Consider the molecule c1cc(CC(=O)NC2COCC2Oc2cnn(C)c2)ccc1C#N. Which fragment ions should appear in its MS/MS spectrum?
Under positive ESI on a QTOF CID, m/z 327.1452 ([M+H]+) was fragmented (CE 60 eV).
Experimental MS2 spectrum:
mz,intensity,formula
116.0498,100,C8H6N+
111.0559,14,C5H7N2O+
99.0557,20,C4H7N2O+
94.0657,5,C6H8N+
89.0389,35,C7H5+
82.0651,2,C5H8N+
80.0497,3,C5H6N+
Ion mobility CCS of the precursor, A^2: 171.7
